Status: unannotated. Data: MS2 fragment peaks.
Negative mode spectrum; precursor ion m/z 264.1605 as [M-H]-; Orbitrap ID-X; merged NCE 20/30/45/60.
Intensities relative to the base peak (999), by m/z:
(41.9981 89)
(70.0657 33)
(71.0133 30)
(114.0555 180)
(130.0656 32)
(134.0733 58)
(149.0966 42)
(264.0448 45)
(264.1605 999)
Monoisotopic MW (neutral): 265.1678. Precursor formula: C15H22NO3-. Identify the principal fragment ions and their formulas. 149.0966 C10H13O-, 134.0733 C9H10O-, 114.0555 C5H8NO2-, 70.0657 C4H8N-, 41.9981 CNO-. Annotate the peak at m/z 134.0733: C9H10O-. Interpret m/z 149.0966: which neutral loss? C5H9NO2. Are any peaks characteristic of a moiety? 41.9981 = cyanate. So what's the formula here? C15H23NO3. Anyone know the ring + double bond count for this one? 5. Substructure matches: carboxylic acid; amide. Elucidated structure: CC(C)=CC1C(C(=O)NC2CC(C(=O)O)C2)C1(C)C.
